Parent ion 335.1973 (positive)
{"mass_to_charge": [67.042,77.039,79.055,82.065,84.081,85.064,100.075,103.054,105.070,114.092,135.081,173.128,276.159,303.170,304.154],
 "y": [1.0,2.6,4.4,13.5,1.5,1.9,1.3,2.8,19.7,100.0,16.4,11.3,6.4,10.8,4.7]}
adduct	[M+H]+
candidate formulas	C18H26N2O4 (+2.3 ppm), C11H23FN8O3 (+6.9 ppm), C18H29ClF2O (+7.6 ppm); 28 CHNOPSFCl formulas within 10 ppm
formula	C18H26N2O4
smiles	CNC(=O)C1(COC)CCCN1C(=O)Cc1cc(C)ccc1OC
instrument	Bruker timsTOF Pro 2
collision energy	20/40/60 eV combined
ccs	176.4
